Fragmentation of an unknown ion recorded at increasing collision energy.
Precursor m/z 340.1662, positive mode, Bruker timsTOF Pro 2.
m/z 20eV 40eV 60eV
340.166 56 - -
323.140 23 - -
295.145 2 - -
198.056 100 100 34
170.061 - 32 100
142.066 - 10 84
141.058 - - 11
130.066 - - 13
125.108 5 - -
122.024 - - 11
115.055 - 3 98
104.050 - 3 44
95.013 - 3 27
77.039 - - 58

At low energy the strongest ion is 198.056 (C12H8NO2+), but at high energy 170.061 (C11H8NO+) outgrows it.
1. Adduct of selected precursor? [M+H]+
2. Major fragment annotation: 323.140 C19H19N2O3+, 198.056 C12H8NO2+, 170.061 C11H8NO+, 142.066 C10H8N+, 141.058 C10H7N+, 122.024 C6H4NO2+, 104.050 C7H6N+, 77.039 C6H5+
3. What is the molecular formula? C19H21N3O3
4. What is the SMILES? CC1CCC(C(N)=O)CN1C(=O)c1ccc(Oc2ccccc2)nc1
